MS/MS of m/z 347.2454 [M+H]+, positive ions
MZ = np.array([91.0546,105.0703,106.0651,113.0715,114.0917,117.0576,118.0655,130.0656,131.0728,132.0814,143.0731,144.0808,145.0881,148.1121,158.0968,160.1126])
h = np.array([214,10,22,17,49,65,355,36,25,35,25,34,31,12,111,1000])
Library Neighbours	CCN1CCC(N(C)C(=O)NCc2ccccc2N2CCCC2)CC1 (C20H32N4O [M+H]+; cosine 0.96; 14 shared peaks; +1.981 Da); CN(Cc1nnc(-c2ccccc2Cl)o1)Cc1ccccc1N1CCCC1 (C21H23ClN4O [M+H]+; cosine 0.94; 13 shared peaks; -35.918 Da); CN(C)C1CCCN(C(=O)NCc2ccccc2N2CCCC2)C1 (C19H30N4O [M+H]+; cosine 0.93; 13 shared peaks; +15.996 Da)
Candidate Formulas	C12H30N10S (+1.6 ppm), C19H30N4O2 (+3.6 ppm), C14H31ClN8 (+6.1 ppm); 15 CHNOPSFCl formulas within 10 ppm
Formula	C19H30N4O2
Fragments	160.1126 C11H14N+, 118.0655 C8H8N+, 91.0546 C7H7+
Smiles	N(C)(CCN1CCOCC1)C(=O)NCc1ccccc1N1CCCC1
Instrument	Bruker timsTOF Pro 2
Collision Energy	60 eV
Ccs	181.3
